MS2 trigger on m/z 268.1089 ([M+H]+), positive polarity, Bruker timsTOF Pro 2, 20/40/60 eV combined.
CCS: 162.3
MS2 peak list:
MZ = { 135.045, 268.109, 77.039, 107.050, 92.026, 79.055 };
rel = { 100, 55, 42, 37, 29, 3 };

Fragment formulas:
107.050 C7H7O+; 77.039 C6H5+
Give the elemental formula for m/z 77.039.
C6H5+
Which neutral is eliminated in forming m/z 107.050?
C8H7N3O
Motif-indicating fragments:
77.039 = phenyl
What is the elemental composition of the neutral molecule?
C15H13N3O2
How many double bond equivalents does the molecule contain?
11
Canonical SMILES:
COc1cccc(-c2nc(-c3ncccc3C)no2)c1
Name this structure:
2-[5-(3-methoxyphenyl)-1,2,4-oxadiazol-3-yl]-3-methylpyridine
